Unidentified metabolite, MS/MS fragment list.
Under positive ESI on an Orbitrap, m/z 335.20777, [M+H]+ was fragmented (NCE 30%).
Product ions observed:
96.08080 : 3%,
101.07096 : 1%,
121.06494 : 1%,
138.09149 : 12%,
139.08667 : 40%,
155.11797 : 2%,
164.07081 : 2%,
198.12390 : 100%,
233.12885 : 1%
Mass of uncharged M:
334.2005
Elemental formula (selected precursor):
C17H27N4O3+
List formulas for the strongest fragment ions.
198.12390 C9H16N3O2+, 139.08667 C7H11N2O+, 138.09149 C8H12NO+
What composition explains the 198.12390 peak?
C9H16N3O2+
Which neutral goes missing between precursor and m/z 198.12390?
C8H11NO
Give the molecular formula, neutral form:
C17H26N4O3
Total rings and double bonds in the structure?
7
Does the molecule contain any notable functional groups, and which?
amide; tertiary amine; urea; piperidine; pyrrolidine; furan
Report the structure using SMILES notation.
C(C(=O)NC)N1CCC(NC(=O)N2CCC(c3ccco3)C2)CC1
